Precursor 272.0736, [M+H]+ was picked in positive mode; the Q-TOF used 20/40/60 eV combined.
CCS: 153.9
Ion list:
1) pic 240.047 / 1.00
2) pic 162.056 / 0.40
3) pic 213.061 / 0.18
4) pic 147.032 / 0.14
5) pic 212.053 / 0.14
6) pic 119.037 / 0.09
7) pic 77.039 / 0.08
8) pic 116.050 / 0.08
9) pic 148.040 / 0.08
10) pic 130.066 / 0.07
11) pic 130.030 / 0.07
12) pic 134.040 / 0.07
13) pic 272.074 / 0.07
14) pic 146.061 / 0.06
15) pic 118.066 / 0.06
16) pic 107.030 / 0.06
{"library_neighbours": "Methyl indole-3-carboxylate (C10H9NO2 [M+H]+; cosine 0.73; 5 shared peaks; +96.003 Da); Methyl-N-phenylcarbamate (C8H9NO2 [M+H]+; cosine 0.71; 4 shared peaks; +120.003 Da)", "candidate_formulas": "C6H15FN5O2PS (-1.8 ppm), C12H11F2NO4 (+2.6 ppm), C15H10FNO3 (+6.8 ppm), C8H18NO5PS (+7.4 ppm), C12H12ClF2N3 (-9.1 ppm); 29 CHNOPSFCl formulas within 10 ppm", "formula": "C12H11F2NO4", "neutral_losses": "CH4O (methanol) to 240.047", "smiles": "COC(=O)c1cc2c(OC(F)F)c(OC)ccc2[nH]1"}
